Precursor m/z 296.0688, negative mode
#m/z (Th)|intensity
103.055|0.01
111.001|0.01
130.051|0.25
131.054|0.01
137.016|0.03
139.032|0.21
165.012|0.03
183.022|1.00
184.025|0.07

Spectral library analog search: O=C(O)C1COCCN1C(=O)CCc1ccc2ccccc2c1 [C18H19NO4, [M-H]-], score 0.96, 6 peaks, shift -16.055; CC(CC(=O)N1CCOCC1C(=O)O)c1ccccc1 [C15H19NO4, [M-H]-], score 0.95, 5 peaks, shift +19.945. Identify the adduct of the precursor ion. [M-H]-. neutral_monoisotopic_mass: 297.0768. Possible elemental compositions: C14H16ClNO4 (-2.4 ppm), C15H11N3O4 (+3.8 ppm), C7H12F5N3O4 (+4.3 ppm); 44 CHNOPSFCl formulas within 10 ppm. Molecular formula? C14H16ClNO4. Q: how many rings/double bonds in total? 7. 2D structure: O=C(O)C1COCCN1C(=O)CCc1ccc(Cl)cc1. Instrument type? Bruker timsTOF Pro 2. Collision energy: 40 eV. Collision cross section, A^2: 169.7.
